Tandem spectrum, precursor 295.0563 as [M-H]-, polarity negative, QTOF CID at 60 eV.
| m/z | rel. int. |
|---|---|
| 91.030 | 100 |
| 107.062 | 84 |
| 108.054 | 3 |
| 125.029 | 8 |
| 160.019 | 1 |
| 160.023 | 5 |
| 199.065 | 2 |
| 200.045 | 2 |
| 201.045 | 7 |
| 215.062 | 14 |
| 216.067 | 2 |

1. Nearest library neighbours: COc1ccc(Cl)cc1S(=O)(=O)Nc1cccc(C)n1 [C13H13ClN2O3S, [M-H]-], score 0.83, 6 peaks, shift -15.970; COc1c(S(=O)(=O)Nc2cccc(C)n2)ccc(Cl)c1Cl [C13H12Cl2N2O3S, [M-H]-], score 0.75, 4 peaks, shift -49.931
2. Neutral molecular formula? C13H13FN2O3S
3. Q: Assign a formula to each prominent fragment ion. 91.030 C5H3N2-
4. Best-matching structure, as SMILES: COc1ccc(F)cc1S(=O)(=O)Nc1cccc(C)n1
5. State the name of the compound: 5-fluoro-2-methoxy-N-(6-methylpyridin-2-yl)benzene-1-sulfonamide
